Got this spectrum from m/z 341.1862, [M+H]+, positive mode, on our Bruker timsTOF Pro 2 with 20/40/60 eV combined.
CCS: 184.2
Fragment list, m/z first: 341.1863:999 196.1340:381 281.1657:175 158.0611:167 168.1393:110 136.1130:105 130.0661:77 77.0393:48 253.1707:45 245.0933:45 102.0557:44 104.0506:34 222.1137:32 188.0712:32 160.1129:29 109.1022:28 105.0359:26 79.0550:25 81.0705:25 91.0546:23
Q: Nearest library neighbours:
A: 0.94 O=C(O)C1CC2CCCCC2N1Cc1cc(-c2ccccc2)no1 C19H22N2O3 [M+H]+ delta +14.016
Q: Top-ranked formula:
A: C20H24N2O3
Q: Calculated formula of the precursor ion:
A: C20H25N2O3+
Q: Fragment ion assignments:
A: 281.1657 C18H21N2O+, 196.1340 C11H18NO2+, 158.0611 C10H8NO+
Q: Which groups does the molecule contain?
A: ester; methoxy; tertiary amine; benzene ring; pyrrolidine
Q: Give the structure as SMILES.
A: COC(=O)C1CC2CCCCC2N1Cc1cc(-c2ccccc2)no1
Q: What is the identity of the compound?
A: methyl 1-[(3-phenyl-1,2-oxazol-5-yl)methyl]-octahydro-1H-indole-2-carboxylate
